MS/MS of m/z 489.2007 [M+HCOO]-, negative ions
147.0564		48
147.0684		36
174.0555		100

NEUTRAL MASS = 444.2022
CANDIDATE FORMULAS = C23H24N8O2 (+0.6 ppm), C23H32N4OS2 (+1.7 ppm), C20H28ClF3N6 (+2.0 ppm), C22H36O5S2 (+4.7 ppm); 77 CHNOPSFCl formulas within 5 ppm
FORMULA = C23H24N8O2
FRAGMENTS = 147.0564 C8H7N2O-
SMILES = n1ccn2c1CC(C(=O)Nc1ccc3[nH]nc(NC(=O)C4CCn5ccnc5C4)c3c1)CC2
INSTRUMENT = Orbitrap ID-X
COLLISION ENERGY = NCE 60
